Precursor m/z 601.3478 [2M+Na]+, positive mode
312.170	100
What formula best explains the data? C16H23N3O2. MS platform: Bruker timsTOF Pro 2. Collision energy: 20 eV. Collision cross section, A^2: 238.4.
